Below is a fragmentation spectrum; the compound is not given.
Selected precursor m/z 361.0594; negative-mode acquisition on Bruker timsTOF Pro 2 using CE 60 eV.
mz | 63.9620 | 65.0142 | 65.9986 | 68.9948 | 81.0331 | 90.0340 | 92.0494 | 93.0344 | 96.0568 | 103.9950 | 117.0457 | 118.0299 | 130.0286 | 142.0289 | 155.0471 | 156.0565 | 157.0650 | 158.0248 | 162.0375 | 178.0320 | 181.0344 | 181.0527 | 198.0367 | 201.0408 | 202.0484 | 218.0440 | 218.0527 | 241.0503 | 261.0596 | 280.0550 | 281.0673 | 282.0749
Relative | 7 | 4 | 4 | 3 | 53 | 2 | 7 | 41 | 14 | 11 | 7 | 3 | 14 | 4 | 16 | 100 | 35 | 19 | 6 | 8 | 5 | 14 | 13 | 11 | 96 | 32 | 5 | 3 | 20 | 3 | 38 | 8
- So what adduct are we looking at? [M-H]-
- If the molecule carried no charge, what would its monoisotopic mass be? 362.0660
- Deduce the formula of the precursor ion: C13H12F3N4O3S-
- Note: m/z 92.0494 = C6H6N-
- Elemental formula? C13H13F3N4O3S
- Groups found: amide; aniline nitrogen; sulfonamide; benzene ring; pyrazole; trifluoromethyl
- Which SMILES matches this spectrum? c1cc(NS(=O)(=O)c2ccc(C(=O)NCC(F)(F)F)cc2)nn1C
